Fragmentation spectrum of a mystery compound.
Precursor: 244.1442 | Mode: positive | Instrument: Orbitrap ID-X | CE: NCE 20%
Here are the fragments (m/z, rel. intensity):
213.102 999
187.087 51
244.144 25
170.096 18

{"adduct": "[M+H]+", "formula": "C14H17N3O", "class": "Carbazoles", "groups": "amide; secondary amine; benzene ring; indole", "smiles": "CNC1CCc2[nH]c3ccc(C(N)=O)cc3c2C1", "name": "Frovatriptan"}
